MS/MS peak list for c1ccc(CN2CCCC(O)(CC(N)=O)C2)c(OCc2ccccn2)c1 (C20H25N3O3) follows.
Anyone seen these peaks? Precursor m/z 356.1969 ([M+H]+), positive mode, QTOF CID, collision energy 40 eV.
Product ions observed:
masses = [92.050,130.066,156.081,168.082,170.097,180.081,181.089,183.069,196.076,198.092]
heights = [16,2,4,4,21,3,2,8,6,100]
CCS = 178.8
